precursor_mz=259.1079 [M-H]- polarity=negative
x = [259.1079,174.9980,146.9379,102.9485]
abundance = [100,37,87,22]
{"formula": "C14H16N2O3", "precursor_ion": "C14H15N2O3-", "instrument": "Orbitrap ID-X", "collision_energy": "20% (normalized)"}
